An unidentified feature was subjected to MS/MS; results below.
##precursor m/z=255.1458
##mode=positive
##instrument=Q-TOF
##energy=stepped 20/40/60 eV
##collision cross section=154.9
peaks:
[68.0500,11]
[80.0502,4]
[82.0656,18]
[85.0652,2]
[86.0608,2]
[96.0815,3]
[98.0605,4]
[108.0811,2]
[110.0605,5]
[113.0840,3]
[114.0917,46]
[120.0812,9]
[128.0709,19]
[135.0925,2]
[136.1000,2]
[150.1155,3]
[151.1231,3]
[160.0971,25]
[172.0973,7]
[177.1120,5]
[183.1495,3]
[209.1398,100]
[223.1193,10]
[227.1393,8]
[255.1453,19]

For [M+H]+ the neutral molecule weighs 255.1458 - 1.0073 = 254.1385.
10 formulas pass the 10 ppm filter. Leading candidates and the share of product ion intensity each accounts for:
C8H19FN4O4 -2.0 ppm, 29%
C11H18N4O3 +2.5 ppm, 98%
C9H23N2O4P -4.0 ppm, 28%
C11H18F4N2 -8.2 ppm, 44%
Result: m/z 114.0917 explained (C6H12NO+, C11H18N4O3); not explained (C11H18F4N2).
On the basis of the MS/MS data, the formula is C11H18N4O3 (+2.5 ppm; 5 rings and double bonds).
Fragment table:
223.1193 C10H15N4O2+, loss of methanol (CH4O)
209.1398 C10H17N4O+, loss of formic acid (or H2O + CO) (CH2O2)
172.0973 C8H14NO3+, loss of C3H5N3
160.0971 C7H14NO3+, loss of C4H5N3
128.0709 C6H10NO2+, loss of C5H9N3O
120.0812 C8H10N+, loss of C3H9N3O3
114.0917 C6H12NO+, loss of C5H7N3O2
82.0656 C5H8N+, loss of C6H11N3O3
68.0500 C4H6N+, loss of C7H13N3O3
This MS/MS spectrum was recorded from COCC1(C(=O)O)CCCN1Cc1cn(C)nn1, which has the formula C11H18N4O3.
